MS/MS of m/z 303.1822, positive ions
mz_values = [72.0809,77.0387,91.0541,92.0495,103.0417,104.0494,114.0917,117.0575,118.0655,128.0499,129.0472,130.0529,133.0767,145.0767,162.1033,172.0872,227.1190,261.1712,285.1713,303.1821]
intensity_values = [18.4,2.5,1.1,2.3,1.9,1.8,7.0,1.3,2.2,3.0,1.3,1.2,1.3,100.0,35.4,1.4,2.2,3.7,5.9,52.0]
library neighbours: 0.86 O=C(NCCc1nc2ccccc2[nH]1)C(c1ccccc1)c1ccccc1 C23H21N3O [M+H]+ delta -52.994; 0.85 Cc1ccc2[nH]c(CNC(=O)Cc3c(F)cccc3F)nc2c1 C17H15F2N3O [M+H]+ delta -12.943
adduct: [M+H]+
neutral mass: 302.1743
formula: C16H22N4O2
fragments: 162.1033 C9H12N3+; 145.0767 C9H9N2+; 72.0809 C4H10N+
smiles: CC(=O)NC(C(=O)NCc1nc2ccccc2n1C)C(C)C
instrument: Bruker timsTOF Pro 2
collision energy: 20/40/60 eV combined
ccs: 170.4
